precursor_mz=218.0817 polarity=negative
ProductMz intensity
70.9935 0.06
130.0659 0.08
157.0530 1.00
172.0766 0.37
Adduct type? [M-H]-
Enter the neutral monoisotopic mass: 219.0895
Candidate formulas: C7H14ClN5O (+1.3 ppm), C10H15F2NS (-1.6 ppm), C6H14N5O2P (+2.1 ppm), C12H13NO3 (-2.6 ppm); 5 CHNOPSFCl formulas within 5 ppm
Which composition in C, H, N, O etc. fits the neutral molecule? C12H13NO3
Propose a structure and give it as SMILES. CN1C(=O)CC(C)(C(=O)O)c2ccccc21
Instrument: Orbitrap ID-X
Which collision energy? NCE 60%
